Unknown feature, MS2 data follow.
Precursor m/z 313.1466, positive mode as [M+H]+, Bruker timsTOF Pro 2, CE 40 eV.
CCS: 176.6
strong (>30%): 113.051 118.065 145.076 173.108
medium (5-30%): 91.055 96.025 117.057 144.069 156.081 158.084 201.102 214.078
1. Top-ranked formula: C17H17FN4O
2. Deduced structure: O=C1CC(Nc2ncccc2F)C(c2cccnc2)N1C1CC1
